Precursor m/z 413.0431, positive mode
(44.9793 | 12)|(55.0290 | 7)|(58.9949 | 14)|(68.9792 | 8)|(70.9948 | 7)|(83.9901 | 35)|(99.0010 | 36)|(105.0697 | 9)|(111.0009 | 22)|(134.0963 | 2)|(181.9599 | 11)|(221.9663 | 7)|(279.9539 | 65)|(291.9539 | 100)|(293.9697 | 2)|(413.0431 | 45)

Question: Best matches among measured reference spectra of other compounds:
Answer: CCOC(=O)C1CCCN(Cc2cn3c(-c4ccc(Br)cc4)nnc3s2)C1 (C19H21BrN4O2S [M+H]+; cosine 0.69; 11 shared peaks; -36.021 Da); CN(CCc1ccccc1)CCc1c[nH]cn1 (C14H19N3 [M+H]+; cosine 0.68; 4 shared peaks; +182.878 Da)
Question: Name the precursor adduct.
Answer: [M+H]+
Question: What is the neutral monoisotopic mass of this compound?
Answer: 412.0357
Question: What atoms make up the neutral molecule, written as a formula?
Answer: C19H17BrN4S
Question: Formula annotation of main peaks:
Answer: 291.9539 C11H7BrN3S+, 279.9539 C10H7BrN3S+, 105.0697 C8H9+
Question: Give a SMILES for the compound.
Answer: c1cccc(CCNCc2cn3c(-c4ccc(Br)cc4)nnc3s2)c1
Question: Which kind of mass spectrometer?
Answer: Orbitrap ID-X
Question: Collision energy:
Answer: NCE 20/30/60 merged
